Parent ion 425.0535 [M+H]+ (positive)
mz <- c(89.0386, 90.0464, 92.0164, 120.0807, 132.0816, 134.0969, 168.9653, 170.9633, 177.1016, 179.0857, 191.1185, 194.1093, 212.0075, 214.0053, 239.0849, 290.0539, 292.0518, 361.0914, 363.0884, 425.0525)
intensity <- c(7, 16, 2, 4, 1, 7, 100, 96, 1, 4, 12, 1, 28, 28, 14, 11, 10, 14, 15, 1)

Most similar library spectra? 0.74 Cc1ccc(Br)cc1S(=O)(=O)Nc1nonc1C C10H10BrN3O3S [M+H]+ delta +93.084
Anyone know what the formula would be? C18H21BrN2O3S
Which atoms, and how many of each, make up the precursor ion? C18H22BrN2O3S+
Present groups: amide, sulfonamide, benzene ring, aryl bromide
Any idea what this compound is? N-(2,6-dimethylphenyl)-2-[N-methyl(3-bromophenyl)methanesulfonamido]acetamide
Any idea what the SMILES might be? Cc1cccc(C)c1NC(=O)CN(C)S(=O)(=O)Cc1cccc(Br)c1
Instrument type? Bruker timsTOF Pro 2
Energy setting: 20/40/60 eV combined
CCS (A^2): 184.7
